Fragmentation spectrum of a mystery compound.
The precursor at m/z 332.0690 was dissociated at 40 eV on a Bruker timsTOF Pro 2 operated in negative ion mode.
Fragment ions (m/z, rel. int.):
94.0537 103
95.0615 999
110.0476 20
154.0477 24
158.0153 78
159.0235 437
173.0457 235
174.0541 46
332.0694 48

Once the [M-H]- adduct is accounted for, M = 332.0690 + 1.0073 = 333.0763 Da.
Of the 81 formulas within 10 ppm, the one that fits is C13H14F3N3O2S (+1.2 ppm, RDBE 7).
Can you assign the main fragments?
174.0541 C8H7F3N-, loss of C5H6N2O2S
159.0235 C5H7N2O2S-, loss of C8H6F3N
95.0615 C5H7N2-, loss of C8H6F3NO2S
94.0537 C5H6N2-, loss of C8H7F3NO2S
Thus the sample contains 3,5-dimethyl-N-[2-methyl-5-(trifluoromethyl)phenyl]-1H-pyrazole-4-sulfonamide (C13H14F3N3O2S), drawn as O=S(=O)(Nc1cc(C(F)(F)F)ccc1C)c1c(C)n[nH]c1C.
